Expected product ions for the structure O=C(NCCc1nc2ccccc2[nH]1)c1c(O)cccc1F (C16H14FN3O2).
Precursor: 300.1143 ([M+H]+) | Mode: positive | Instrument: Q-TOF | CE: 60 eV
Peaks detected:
• 83.030; 12 (C5H4F+)
• 92.050; 49
• 111.025; 3 (C6H4FO+)
• 119.061; 7
• 133.077; 51
• 139.020; 28 (C7H4FO2+)
• 145.077; 100
CCS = 168.8
